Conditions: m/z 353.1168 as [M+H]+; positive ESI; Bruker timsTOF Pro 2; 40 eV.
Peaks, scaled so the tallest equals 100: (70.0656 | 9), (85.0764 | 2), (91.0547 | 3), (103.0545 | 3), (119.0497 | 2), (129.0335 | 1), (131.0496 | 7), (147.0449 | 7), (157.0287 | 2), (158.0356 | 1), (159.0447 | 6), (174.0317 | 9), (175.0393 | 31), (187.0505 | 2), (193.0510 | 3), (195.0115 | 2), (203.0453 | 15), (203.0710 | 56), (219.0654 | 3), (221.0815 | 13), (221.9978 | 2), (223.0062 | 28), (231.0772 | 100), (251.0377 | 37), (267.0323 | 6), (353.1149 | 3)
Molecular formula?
C16H20N2O5S
Translate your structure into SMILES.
CCOC(=O)c1oc2ccc(S(=O)(=O)NC3CCNC3)cc2c1C
Any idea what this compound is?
ethyl 3-methyl-5-[(pyrrolidin-3-yl)sulfamoyl]-1-benzofuran-2-carboxylate
